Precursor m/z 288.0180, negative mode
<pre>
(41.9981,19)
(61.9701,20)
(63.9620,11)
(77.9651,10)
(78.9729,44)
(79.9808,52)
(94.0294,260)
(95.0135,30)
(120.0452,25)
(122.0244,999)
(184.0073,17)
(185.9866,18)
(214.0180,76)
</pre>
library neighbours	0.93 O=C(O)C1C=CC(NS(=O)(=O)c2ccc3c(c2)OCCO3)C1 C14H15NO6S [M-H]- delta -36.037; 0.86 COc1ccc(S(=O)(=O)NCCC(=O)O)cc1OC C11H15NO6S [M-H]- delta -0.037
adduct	[M-H]-
formula	C10H11NO7S
precursor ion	C10H10NO7S-
fragments	214.0180 C8H8NO4S-; 79.9808 H2NO2S-; 78.9729 HNO2S-
smiles	O=C(O)CONS(=O)(=O)c1ccc2c(c1)OCCO2
instrument	Orbitrap ID-X
collision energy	NCE 60%
